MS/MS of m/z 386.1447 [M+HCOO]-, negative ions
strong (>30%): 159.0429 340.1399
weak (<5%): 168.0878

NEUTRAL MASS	341.1463
CANDIDATE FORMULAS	C15H18F3N5O (+0.4 ppm), C11H20N9O2P (-3.7 ppm), C12H22F3N5OS (-9.4 ppm); 44 CHNOPSFCl formulas within 10 ppm
FORMULA	C15H18F3N5O
PRECURSOR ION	C16H19F3N5O3-
FRAGMENTS	340.1399 C15H17F3N5O-, 159.0429 C8H6F3-
SMILES	O=C(NCCc1ccc(C(F)(F)F)cc1)N(C)Cc1ncnn1C
INSTRUMENT	Bruker timsTOF Pro 2
COLLISION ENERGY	20/40/60 eV combined
CCS	187.6
